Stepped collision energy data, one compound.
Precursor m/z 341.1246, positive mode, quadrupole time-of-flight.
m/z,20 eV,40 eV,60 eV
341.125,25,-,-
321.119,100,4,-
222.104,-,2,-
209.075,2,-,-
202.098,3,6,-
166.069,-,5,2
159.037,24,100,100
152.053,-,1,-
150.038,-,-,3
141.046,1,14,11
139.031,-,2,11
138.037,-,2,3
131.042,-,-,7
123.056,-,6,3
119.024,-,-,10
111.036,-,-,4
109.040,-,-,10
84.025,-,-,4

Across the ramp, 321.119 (C15H18FN4OS+) is the base peak at the low end and 159.037 (C6H5F2N2O+) at the high end.
So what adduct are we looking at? [M+H]+. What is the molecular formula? C15H18F2N4OS. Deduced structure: Cn1ncc(C(=O)N2CCC(c3ncc(C)s3)CC2)c1C(F)F. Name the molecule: 1-[5-(difluoromethyl)-1-methyl-1H-pyrazole-4-carbonyl]-4-(5-methyl-1,3-thiazol-2-yl)piperidine.
